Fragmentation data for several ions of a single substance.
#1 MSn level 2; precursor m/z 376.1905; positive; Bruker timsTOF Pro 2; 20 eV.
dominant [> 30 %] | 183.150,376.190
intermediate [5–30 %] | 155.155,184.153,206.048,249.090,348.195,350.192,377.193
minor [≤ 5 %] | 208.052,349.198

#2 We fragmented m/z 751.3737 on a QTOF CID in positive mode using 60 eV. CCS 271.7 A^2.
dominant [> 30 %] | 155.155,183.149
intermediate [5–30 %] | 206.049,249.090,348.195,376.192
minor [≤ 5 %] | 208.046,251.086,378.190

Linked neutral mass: 375.1832 from 376.1905 as [M+H]+; 375.1832 from 751.3737 as [2M+H]+
Formula: C19H26ClN5O
Fragments: from the [M+H]+ precursor, 348.195 C18H27ClN5+, 249.090 C12H14ClN4+, 206.048 C10H9ClN3+, 183.150 C10H19N2O+, 155.155 C9H19N2+
Smiles: CC(C)CN1CCN(Cc2nnc(-c3ccc(Cl)cc3)n2C)C(C)C1=O
